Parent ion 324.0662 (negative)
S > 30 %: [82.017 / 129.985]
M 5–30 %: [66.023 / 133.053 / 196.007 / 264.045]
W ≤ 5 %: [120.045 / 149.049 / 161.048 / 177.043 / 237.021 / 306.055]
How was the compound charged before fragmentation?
[M-H]-
Chemical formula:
C13H15N3O5S
Please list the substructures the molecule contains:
carboxylic acid, methoxy, aniline nitrogen, sulfonamide, benzene ring, imidazole
Which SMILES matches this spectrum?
COc1ccc(CCC(=O)O)cc1NS(=O)(=O)c1c[nH]cn1
Which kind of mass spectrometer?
Bruker timsTOF Pro 2
Which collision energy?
40 eV
Collision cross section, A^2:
162.2
